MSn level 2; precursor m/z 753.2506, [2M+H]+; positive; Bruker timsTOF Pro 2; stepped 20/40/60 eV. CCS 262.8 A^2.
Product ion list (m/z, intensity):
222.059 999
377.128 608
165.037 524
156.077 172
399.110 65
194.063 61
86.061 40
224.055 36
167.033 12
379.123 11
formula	C17H20N4O4S
smiles	O=C(NCC(=O)N1CCOCC1c1ncon1)c1cc2c(s1)CCCC2
